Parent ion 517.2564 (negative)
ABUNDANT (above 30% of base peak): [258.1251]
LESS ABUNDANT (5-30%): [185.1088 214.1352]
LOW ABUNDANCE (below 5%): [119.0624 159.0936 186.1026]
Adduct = [2M-H]-
Formula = C14H17N3O2
Smiles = O=C(O)C1C2CCN(c3cc(C4CC4)ncn3)CC21
Name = rac-(1R,6S,7S)-3-(6-cyclopropylpyrimidin-4-yl)-3-azabicyclo[4.1.0]heptane-7-carboxylic acid
Instrument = Bruker timsTOF Pro 2
Collision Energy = stepped 20/40/60 eV
Ccs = 230.8
